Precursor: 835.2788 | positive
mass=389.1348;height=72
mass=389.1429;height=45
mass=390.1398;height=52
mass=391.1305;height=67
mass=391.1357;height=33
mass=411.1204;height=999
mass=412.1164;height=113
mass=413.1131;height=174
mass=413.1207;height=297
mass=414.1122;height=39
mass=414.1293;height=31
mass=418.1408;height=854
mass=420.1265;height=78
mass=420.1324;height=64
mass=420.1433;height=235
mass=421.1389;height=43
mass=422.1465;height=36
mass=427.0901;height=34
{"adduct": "[2M+H]+", "formula": "C22H24ClNO5", "smiles": "COC(=O)c1cccc2c1CCCN2C(=O)c1cc(Cl)c(OC(C)C)c(OC)c1", "instrument": "Bruker timsTOF Pro 2", "collision_energy": "20 eV", "ccs": "278.0"}
